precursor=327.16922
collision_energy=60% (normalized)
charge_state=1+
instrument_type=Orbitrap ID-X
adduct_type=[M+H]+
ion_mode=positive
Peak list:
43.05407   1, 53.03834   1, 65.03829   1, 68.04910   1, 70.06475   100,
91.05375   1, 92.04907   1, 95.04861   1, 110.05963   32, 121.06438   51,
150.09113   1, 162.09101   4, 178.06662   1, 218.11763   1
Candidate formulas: C14H31ClN2S2 (+0.7 ppm), C14H23ClN6O (-0.7 ppm), C17H24F2N2S (-2.7 ppm), C19H22N2O3 (-3.4 ppm); 19 CHNOPSFCl formulas within 5 ppm. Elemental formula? C19H22N2O3. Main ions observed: 121.06438 C8H9O+; 110.05963 C6H8NO+; 70.06475 C4H8N+. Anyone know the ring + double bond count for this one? 10. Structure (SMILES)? COc1ccc(CC(=O)N2CCC(Oc3ccc(C)cn3)C2)cc1.
